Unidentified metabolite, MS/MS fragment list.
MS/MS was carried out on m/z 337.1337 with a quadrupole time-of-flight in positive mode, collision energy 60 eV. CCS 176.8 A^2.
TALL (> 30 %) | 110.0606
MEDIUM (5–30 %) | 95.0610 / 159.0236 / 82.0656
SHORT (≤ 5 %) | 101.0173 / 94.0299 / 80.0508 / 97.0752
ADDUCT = [M+H]+
FORMULA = C15H20N4O3S
GROUPS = sulfonamide; pyridine; pyrrolidine; imidazole
SMILES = Cc1ncccc1OC1CCN(S(=O)(=O)c2cn(C)c(C)n2)C1
